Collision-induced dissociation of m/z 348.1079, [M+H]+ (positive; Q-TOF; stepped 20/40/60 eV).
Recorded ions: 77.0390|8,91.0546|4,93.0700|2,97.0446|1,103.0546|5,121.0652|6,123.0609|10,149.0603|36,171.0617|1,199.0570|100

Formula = C15H19F2NO4S
Smiles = Cc1cc(C(=O)N2CCS(=O)(=O)C(C)C2)cc(C)c1OC(F)F
